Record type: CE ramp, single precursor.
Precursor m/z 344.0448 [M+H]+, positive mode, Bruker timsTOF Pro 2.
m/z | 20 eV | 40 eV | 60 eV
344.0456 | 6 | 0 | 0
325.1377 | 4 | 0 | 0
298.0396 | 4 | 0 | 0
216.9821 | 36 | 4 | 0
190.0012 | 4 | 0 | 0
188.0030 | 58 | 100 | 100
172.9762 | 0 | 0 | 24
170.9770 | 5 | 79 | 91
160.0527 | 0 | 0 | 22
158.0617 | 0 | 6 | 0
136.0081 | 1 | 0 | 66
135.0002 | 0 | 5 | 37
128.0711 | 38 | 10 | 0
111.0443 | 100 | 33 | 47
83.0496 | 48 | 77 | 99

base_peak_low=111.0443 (C6H7O2+); base_peak_high=188.0030 (C8H8Cl2N+)
1. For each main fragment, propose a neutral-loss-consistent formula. 216.9821 C9H7Cl2O2+; 188.0030 C8H8Cl2N+; 170.9770 C8H5Cl2+; 136.0081 C8H5Cl+; 135.0002 C8H4Cl+; 128.0711 C6H10NO2+; 111.0443 C6H7O2+; 83.0496 C5H7O+
2. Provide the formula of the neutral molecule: C15H15Cl2NO4
3. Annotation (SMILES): CC(NC(=O)C1C2COCC21)(C(=O)O)c1ccc(Cl)c(Cl)c1
